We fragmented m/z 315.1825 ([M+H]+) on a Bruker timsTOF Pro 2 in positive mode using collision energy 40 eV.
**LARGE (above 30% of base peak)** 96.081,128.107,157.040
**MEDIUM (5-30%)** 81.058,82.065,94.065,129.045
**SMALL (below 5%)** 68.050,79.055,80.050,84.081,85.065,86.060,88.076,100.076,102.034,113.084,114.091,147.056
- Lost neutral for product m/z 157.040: C8H18N2O
- Molecular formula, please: C17H22N4O2
- SMILES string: COC1CC(CN(C)C(=O)c2cccc3nccnc23)N(C)C1
